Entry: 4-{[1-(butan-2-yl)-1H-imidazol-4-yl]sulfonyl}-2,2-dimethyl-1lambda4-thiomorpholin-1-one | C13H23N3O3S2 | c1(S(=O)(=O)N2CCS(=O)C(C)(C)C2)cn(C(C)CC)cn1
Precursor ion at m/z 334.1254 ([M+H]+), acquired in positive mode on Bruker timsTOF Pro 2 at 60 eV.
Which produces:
mass=67.030;height=2 <C3H3N2+>,
mass=70.066;height=5 <C4H8N+>,
mass=71.073;height=4 <C4H9N+>,
mass=77.006;height=11 <C2H5OS+>,
mass=81.047;height=3,
mass=82.053;height=5,
mass=82.066;height=6 <C5H8N+>,
mass=83.049;height=3,
mass=84.082;height=100 <C5H10N+>,
mass=86.007;height=3 <C3H4NS+>,
mass=87.002;height=26 <C2H3N2S+>,
mass=88.077;height=2,
mass=94.066;height=3 <C6H8N+>,
mass=112.010;height=2 <C4H4N2S+>,
mass=114.997;height=27 <C3H3N2OS+>,
mass=116.005;height=4,
mass=123.092;height=3 <C7H11N2+>,
mass=130.992;height=38 <C3H3N2O2S+>,
mass=160.018;height=3 <C4H6N3O2S+>,
mass=187.054;height=3 <C7H11N2O2S+>
CCS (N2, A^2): 174.0
